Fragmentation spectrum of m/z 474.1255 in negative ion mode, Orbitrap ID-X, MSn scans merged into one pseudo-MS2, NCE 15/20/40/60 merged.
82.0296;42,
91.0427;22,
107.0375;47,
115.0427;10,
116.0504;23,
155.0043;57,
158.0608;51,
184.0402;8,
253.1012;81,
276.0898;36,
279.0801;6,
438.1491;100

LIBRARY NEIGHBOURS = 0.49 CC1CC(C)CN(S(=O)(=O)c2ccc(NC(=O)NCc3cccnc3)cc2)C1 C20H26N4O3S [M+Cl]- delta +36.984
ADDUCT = [M+Cl]-
NEUTRAL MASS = 439.1566
FORMULA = C23H25N3O4S
PRECURSOR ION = C23H25ClN3O4S-
FRAGMENTS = 438.1491 C23H24N3O4S-; 253.1012 C12H17N2O2S-; 116.0504 C8H6N-; 91.0427 C6H5N-; 82.0296 C4H4NO-
NEUTRAL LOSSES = ClH (hydrogen chloride) to 438.1491
SMILES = C1(C)CCN(S(=O)(=O)c2ccc(NC(=O)c3c(-c4ccccc4)noc3C)cc2)CC1
